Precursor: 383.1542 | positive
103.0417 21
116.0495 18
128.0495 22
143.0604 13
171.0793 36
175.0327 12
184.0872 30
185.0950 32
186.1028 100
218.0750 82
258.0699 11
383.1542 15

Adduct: [M+H]+
Neutral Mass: 382.1463
Candidate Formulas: C20H22N4O2S (+1.5 ppm), C9H22ClF3N8O3 (+3.6 ppm), C15H22F4N4OS (+4.9 ppm); 55 CHNOPSFCl formulas within 5 ppm
Formula: C20H22N4O2S
Fragments: 258.0699 C13H12N3OS+, 218.0750 C11H12N3S+, 186.1028 C11H12N3+, 184.0872 C11H10N3+, 171.0793 C10H9N3+
Name: A2ti-1
Smiles: CCc1ccccc1-n1c(COc2ccccc2C)nnc1SCC(N)=O
Instrument: Orbitrap ID-X, MSn scans merged into one pseudo-MS2
Collision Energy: NCE 20/30/40/60 merged
